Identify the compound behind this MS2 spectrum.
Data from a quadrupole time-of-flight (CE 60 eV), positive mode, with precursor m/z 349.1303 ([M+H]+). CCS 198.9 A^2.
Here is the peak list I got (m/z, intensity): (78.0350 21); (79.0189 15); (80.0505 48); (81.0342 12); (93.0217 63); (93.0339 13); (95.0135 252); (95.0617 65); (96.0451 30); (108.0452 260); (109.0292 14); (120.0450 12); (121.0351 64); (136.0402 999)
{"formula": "C19H16N4O3", "smiles": "COc1ccc(C(=O)Nc2ccc(C(=O)Nc3cccnc3)cc2)cn1"}
